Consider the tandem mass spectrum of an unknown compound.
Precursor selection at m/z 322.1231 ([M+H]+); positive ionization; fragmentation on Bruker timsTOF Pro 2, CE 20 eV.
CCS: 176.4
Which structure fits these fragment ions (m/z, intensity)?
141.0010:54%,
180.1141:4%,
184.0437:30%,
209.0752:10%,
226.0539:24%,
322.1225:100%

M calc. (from [M+H]+): 322.1231 - 1.0073 = 321.1158 Da
53 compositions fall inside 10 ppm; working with C15H19N3O3S (+3.5 ppm; RDBE 8).
Key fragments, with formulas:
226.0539 C10H12NO3S+, loss of C5H8N2
184.0437 C8H10NO2S+, loss of C7H10N2O
180.1141 C9H14N3O+, loss of C6H6O2S
141.0010 C6H5O2S+, loss of C9H15N3O
The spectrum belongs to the C15H19N3O3S compound COc1csc(C(=O)N2CCOCC2c2c(C)n[nH]c2C)c1.
